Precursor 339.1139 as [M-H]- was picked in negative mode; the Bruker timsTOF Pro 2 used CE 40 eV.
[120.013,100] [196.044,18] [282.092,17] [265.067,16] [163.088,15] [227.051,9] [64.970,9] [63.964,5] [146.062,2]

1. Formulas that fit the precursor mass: C14H17F5N2O2 (+0.5 ppm), C14H20N4O4S (+1.9 ppm), C9H15F3N8O3 (-2.2 ppm), C12H23ClFN4O2P (-5.7 ppm); 71 CHNOPSFCl formulas within 10 ppm
2. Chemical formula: C14H20N4O4S
3. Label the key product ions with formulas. 282.092 C12H16N3O3S-, 265.067 C12H13N2O3S-, 227.051 C9H11N2O3S-, 196.044 C9H10NO2S-, 163.088 C9H11N2O-, 120.013 C3H6NO2S-, 64.970 HO2S-, 63.964 O2S-
4. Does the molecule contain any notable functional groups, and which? amide, sulfonamide, urea, benzene ring
5. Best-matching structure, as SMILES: C=CCNS(=O)(=O)c1cccc(C(=O)NCCNC(=O)NC)c1
